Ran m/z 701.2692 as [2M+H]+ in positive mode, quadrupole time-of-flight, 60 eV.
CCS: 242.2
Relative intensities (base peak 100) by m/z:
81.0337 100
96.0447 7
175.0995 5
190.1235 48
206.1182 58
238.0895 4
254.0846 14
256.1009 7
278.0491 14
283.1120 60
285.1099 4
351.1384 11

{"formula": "C17H22N2O4S", "fragments": "278.0491 C13H12NO4S+, 254.0846 C12H16NO3S+, 190.1235 C12H16NO+, 96.0447 C5H6NO+, 81.0337 C5H5O+", "groups": "amide, sulfonamide, benzene ring, furan", "smiles": "CCN(CC)C(=O)c1cc(S(=O)(=O)NCc2ccco2)ccc1C"}
